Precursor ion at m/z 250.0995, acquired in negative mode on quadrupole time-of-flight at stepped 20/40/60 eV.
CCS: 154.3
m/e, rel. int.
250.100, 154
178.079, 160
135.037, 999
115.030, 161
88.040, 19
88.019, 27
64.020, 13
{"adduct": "[M-H]-", "candidate_formulas": "C12H14FN3O2 (-0.9 ppm), C7H15ClFN7 (+2.5 ppm), C13H18NO2P (-2.9 ppm), C10H13F4N3 (+8.8 ppm), C8H10FN9 (+9.8 ppm); 13 CHNOPSFCl formulas within 10 ppm", "formula": "C12H14FN3O2", "fragments": "178.079 C9H9FN3-; 135.037 C7H4FN2-; 115.030 C7H3N2-", "rdbe": "7", "smiles": "COCC(=O)NCCNc1cccc(F)c1C#N"}
